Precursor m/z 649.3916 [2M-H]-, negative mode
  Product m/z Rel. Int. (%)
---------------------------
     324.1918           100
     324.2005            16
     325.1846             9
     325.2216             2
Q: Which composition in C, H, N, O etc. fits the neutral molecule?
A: C16H27N3O4
Q: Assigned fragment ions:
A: 324.1918 C16H26N3O4-
Q: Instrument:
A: Bruker timsTOF Pro 2
Q: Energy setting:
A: 20 eV
Q: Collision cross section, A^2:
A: 257.1
